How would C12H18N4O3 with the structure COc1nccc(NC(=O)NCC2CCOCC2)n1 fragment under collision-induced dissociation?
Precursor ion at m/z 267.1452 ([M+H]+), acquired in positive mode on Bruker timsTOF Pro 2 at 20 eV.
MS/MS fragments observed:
major [>30%]	126.067
moderate [5-30%]	152.046
minor [<5%]	267.146 / 109.040
